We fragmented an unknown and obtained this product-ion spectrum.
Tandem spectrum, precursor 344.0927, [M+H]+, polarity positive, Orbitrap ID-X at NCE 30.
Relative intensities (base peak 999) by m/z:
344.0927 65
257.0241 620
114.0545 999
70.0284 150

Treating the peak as [M+H]+ leaves a neutral of 344.0927 - 1.0073 = 343.0854 Da.
Mass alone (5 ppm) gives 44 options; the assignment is C15H19Cl2N3O2, error 0.0 ppm, RDBE 7.
Diagnostic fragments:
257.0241 C11H11Cl2N2O+, loss of morpholine (C4H9NO)
114.0545 C5H8NO2+, loss of C10H12Cl2N2
70.0284 C3H4NO+, loss of C12H16Cl2N2O
Each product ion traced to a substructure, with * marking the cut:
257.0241 *C(=O)N1CCN(c2ccc(Cl)c(Cl)c2)CC1
114.0545 *C(=O)N1CCOCC1
It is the C15H19Cl2N3O2 compound drawn as O=C(N1CCOCC1)N1CCN(c2ccc(Cl)c(Cl)c2)CC1.
